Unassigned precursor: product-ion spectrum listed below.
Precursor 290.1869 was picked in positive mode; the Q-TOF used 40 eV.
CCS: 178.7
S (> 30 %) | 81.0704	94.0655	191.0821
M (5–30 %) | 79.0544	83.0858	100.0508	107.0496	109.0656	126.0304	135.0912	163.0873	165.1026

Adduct [M+H-H2O]+ -> M = 290.1869 + 17.0033 = 307.1902 Da
15 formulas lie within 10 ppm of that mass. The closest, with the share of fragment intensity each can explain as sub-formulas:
C16H25N3O3 +1.9 ppm, 100%
C11H26ClN7O +4.7 ppm, 91%
C10H26N7O2P +5.3 ppm, 97%
C9H22FN9O2 +7.0 ppm, 97%
Best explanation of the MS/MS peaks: C16H25N3O3 (+1.9 ppm, RDBE 6).
Main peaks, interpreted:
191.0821 C10H11N2O2+, loss of C6H13N
109.0656 C7H9O+, loss of C9H15N3O
107.0496 C7H7O+, loss of C9H17N3O
94.0655 C6H8N+, loss of C10H16N2O2
83.0858 C6H11+, loss of C10H13N3O2
81.0704 C6H9+, loss of C10H15N3O2
79.0544 C6H7+, loss of C10H17N3O2
Answer: N-cyclohexyl-2-{5-[(1-hydroxycyclopentyl)methyl]-1,2,4-oxadiazol-3-yl}acetamide; C16H25N3O3; O=C(Cc1noc(CC2(O)CCCC2)n1)NC1CCCCC1
